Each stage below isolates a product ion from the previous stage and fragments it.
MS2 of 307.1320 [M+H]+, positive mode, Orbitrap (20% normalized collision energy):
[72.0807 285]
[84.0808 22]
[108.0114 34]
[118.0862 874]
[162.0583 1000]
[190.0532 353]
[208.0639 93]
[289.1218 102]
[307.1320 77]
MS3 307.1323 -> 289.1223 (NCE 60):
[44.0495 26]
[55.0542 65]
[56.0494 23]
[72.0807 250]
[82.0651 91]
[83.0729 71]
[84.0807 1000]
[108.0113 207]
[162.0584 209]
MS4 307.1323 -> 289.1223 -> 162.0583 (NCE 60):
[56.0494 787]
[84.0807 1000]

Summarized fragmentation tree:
C12H23N2O5S+ -(H2O)-> C12H21N2O4S+ -(C6H9NO2)-> C6H12NO2S+
FORMULA	C12H22N2O5S
SMILES	CCCN(CC(=O)O)C(=O)C1CCN(S(C)(=O)=O)CC1
